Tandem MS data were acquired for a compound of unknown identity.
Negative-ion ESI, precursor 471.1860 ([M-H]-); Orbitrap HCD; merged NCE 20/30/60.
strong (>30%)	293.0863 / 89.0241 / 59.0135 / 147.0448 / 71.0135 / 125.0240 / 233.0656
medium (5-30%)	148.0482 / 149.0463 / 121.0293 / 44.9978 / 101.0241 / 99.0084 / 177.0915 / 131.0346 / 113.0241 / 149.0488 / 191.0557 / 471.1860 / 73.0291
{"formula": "C22H32O11", "smiles": "CC(C)=CCc1cc(OC2OC(COC3OCC(O)(CO)C3O)C(O)C(O)C2O)ccc1O"}
